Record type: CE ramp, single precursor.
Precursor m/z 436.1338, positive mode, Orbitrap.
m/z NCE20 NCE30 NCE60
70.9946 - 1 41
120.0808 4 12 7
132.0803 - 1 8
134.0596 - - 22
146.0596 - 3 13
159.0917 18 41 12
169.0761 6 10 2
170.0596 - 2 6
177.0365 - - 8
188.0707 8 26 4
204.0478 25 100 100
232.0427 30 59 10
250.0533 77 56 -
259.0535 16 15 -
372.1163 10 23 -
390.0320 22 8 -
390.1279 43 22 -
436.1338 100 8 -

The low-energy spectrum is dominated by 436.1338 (C23H22N3O4S+), the high-energy spectrum by 204.0478 (C11H10NOS+).
ADDUCT	[M+H]+
FRAGMENTS	390.1279 C22H20N3O2S+, 372.1163 C22H18N3OS+, 259.0535 C13H11N2O2S+, 232.0427 C12H10NO2S+, 204.0478 C11H10NOS+, 188.0707 C11H10NO2+, 169.0761 C11H9N2+, 159.0917 C10H11N2+
FORMULA	C23H21N3O4S
SMILES	COc1ccc(-c2nc(CC(=O)NC(Cc3c[nH]c4ccccc34)C(=O)O)cs2)cc1
